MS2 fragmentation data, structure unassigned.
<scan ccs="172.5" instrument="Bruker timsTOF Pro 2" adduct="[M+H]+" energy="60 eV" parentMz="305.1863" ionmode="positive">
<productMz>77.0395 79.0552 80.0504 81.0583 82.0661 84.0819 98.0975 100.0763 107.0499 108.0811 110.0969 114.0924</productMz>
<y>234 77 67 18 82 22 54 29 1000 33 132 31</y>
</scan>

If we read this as [M+H]+, the neutral should be 305.1863 - 1.0073 = 304.1790 Da.
formula_candidates=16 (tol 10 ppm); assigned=C17H24N2O3; error=+1.1 ppm; rdbe=7
Fragment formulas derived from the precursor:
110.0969 C7H12N+, loss of C10H13NO3
107.0499 C7H7O+, loss of C10H18N2O2
82.0661 C5H8N+, loss of C12H17NO3
79.0552 C6H7+, loss of C11H18N2O3
77.0395 C6H5+, loss of C11H20N2O3; phenyl
Final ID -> CCN1CCC2OCCN(C(=O)Cc3cccc(O)c3)C2C1 | C17H24N2O3
